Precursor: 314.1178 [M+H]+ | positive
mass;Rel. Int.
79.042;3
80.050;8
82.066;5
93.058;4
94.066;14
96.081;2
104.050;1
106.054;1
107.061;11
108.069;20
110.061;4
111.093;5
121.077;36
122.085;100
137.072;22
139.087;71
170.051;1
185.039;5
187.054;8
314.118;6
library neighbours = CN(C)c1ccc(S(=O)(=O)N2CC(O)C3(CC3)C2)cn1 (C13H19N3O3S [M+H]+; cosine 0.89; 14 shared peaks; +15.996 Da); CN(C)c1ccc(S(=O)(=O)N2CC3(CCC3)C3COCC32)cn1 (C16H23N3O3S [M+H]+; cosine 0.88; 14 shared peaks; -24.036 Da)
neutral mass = 313.1096
formula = C13H19N3O4S
fragments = 122.085 C7H10N2+, 121.077 C7H9N2+, 108.069 C6H8N2+, 107.061 C6H7N2+, 94.066 C6H8N+
smiles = CC1CN(S(=O)(=O)c2ccc(N(C)C)nc2)CC1C(=O)O
instrument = Bruker timsTOF Pro 2
collision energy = 40 eV
ccs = 170.4
